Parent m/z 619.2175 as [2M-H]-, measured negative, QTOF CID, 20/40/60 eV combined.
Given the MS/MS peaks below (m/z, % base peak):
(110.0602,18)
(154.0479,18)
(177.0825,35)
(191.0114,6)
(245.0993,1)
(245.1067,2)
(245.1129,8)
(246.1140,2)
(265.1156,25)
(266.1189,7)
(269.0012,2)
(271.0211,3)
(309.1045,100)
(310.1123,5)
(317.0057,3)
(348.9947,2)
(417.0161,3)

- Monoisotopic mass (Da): 310.1129
- What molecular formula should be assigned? C15H16F2N2O3
- Exercise: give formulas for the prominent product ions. 177.0825 C10H10FN2-, 154.0479 C8H6F2N-, 110.0602 C6H8NO-
- Functional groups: carboxylic acid, amide, aniline nitrogen, benzene ring, piperazine, aryl fluoride
- Canonical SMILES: O=C(O)C1(C(=O)N2CCN(c3cc(F)ccc3F)CC2)CC1
